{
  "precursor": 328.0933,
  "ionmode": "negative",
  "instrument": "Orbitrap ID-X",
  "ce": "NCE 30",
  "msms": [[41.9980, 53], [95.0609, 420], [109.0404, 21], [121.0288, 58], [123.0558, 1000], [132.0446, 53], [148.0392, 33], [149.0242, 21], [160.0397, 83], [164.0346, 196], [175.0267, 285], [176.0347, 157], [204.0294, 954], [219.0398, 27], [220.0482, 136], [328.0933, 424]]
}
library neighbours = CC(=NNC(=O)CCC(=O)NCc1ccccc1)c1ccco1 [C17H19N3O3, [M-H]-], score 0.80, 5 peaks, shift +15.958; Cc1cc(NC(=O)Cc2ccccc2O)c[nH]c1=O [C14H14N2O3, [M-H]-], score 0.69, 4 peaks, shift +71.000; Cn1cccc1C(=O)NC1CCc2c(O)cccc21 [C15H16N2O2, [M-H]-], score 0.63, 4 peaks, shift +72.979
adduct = [M-H]-
formula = C16H15N3O5
precursor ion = C16H14N3O5-
fragments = 204.0294 C10H6NO4-, 175.0267 C9H5NO3-, 164.0346 C8H6NO3-, 123.0558 C6H7N2O-, 95.0609 C5H7N2-
smiles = CC(=NNC(=O)CNC(=O)c1ccc2c(c1)OCO2)c1ccco1
